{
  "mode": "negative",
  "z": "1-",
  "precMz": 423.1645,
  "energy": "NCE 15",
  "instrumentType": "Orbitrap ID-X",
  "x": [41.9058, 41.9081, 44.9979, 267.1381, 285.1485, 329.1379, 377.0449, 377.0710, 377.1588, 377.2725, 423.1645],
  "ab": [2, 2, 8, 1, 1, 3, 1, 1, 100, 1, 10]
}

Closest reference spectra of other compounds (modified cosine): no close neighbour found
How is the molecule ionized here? [M+HCOO]-
Possible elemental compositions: C19H29F3S2 (+0.1 ppm), C12H27FN2O10 (+3.5 ppm), C20H26O7 (-4.1 ppm); 43 CHNOPSFCl formulas within 5 ppm
Which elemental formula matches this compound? C20H26O7
Compute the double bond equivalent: 8
State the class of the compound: Gamma butyrolactones
Compound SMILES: CC1CC2OCC3(O)CCC(O)C(C14CC(c1ccoc1)OC4=O)C23CO
Structure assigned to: challenge-201
